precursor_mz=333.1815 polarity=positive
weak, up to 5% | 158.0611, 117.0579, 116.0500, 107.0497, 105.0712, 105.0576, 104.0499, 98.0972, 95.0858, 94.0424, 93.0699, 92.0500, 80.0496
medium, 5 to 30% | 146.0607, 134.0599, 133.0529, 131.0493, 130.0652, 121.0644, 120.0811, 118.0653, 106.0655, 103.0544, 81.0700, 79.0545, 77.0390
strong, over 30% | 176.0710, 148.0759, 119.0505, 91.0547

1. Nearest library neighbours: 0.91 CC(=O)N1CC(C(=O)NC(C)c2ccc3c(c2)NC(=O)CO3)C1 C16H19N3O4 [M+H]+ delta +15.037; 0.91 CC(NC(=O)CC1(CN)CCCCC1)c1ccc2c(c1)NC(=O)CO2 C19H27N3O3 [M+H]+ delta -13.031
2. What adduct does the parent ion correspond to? [M+H]+
3. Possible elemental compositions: C18H24N2O4 (+1.9 ppm), C21H23F3 (-2.9 ppm), C13H24F4N2O3 (+5.8 ppm), C17H27F2O2P (+7.7 ppm); 35 CHNOPSFCl formulas within 10 ppm
4. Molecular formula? C18H24N2O4
5. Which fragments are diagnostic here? 91.0547 = benzyl/tropylium
6. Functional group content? amide, lactam, alcohol, benzene ring
7. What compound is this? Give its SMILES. CC(NC(=O)CC1(O)CCCCC1)c1ccc2c(c1)NC(=O)CO2
8. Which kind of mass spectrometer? Bruker timsTOF Pro 2
9. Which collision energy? 60 eV
10. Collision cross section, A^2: 186.2
